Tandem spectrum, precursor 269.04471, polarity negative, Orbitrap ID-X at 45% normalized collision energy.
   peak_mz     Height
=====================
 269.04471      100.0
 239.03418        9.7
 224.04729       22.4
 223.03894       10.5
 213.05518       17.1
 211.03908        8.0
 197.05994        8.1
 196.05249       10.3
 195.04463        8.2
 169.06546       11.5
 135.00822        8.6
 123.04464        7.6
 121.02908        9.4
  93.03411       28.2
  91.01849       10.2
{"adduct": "[M-H]-", "formula": "C15H10O5", "class": "Flavonoids / Flavones", "smiles": "O=c1c(O)c(-c2ccc(O)cc2)oc2cc(O)ccc12", "name": "3,7,4'-Trihydroxyflavone", "main_family": "Fabaceae"}
